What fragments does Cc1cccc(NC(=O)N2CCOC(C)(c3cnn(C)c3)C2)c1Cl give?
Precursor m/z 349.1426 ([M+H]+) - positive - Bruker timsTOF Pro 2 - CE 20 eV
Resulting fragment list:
strong (>30%): 182.129 208.109 349.143
medium (5-30%): 100.077 267.091
weak (<5%): 126.056 139.087 190.099
CCS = 181.8
